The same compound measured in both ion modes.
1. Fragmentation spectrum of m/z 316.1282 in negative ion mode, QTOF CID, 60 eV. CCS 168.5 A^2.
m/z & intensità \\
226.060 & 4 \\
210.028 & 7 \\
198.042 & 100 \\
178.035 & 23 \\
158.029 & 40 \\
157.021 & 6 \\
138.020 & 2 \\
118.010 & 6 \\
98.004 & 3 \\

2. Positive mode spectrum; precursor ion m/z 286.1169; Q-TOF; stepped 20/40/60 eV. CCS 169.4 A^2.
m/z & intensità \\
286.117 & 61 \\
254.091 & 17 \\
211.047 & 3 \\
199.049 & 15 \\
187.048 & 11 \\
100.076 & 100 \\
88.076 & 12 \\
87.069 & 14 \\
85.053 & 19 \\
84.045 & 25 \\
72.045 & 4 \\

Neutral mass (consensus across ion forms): 317.1355 from 316.1282 as [M-H]-; 317.1358 from 286.1169 as [M+H-CH3OH]+
Q: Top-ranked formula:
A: C14H18F3N3O2
Q: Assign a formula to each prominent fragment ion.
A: from the [M-H]- precursor, 210.028 C9H3F3N3-, 198.042 C9H5F3N2-, 178.035 C9H4F2N2-, 158.029 C9H3FN2-, 157.021 C9H2FN2-
Q: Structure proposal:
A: COC(CN(C)Cc1nc2cc(C(F)(F)F)ccc2[nH]1)OC
Q: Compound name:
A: (2,2-dimethoxyethyl)(methyl){[5-(trifluoromethyl)-1H-1,3-benzodiazol-2-yl]methyl}amine
